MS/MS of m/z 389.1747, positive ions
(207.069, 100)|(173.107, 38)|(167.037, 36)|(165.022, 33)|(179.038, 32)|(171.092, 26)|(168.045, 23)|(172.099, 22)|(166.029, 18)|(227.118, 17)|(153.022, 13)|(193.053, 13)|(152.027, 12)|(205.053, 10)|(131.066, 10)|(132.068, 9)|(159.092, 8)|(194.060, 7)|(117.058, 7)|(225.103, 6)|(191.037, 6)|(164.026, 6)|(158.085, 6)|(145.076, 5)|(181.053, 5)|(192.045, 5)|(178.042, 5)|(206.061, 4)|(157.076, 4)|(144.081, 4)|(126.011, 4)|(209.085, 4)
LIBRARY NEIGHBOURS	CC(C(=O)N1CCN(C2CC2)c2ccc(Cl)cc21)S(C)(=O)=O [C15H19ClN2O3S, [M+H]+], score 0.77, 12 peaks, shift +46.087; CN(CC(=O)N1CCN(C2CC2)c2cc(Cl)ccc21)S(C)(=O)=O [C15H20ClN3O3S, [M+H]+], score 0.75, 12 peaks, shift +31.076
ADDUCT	[M+H]+
CANDIDATE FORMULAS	C20H25ClN4O2 (+2.1 ppm), C11H29N6O5PS (+4.2 ppm), C11H26F2N8OS2 (+9.1 ppm); 107 CHNOPSFCl formulas within 10 ppm
FORMULA	C20H25ClN4O2
FRAGMENTS	207.069 C11H12ClN2+; 179.038 C9H8ClN2+; 173.107 C11H13N2+; 167.037 C8H8ClN2+; 165.022 C8H6ClN2+
SMILES	CC(C)(C)c1noc(CCC(=O)N2CCN(C3CC3)c3ccc(Cl)cc32)n1
INSTRUMENT	Bruker timsTOF Pro 2
COLLISION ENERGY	60 eV
CCS	200.3
